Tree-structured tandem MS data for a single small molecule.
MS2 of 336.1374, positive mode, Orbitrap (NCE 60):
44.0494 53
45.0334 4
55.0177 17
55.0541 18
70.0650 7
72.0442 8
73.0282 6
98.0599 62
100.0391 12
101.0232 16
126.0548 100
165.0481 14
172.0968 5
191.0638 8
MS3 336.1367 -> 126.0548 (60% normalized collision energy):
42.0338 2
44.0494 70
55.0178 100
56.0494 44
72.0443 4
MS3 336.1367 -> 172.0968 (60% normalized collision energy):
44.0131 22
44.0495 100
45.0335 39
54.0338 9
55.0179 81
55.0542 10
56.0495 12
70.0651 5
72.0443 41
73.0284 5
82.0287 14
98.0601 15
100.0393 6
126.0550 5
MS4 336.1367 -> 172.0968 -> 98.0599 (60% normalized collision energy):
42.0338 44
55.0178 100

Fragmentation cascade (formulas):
C16H22N3O3S+ -(C10H14N2OS)-> C6H8NO2+
C16H22N3O3S+ -(C8H8N2S)-> C8H14NO3+ -(C3H6O2)-> C5H8NO+
- Adduct: [M+H]+
- Molecular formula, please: C16H21N3O3S
- Elucidated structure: c1ccsc1-c1cc(C)n(CCNC(=O)CCC(=O)OCC)n1
